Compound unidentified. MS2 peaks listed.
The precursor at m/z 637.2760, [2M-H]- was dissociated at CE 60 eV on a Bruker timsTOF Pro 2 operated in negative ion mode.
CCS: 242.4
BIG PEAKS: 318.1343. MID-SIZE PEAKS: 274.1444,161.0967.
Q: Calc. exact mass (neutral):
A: 319.1420
Q: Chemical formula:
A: C17H21NO5
Q: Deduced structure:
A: O=C(O)C1CN(C(=O)C2(c3ccccc3)CCOCC2)CCO1
